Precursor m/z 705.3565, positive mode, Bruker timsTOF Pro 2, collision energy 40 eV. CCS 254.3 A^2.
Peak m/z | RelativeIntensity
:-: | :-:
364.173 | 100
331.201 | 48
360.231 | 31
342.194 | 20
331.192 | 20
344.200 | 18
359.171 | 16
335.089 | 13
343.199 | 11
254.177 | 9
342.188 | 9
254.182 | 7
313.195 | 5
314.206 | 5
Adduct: [2M+Na]+
What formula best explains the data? C18H23N5O2
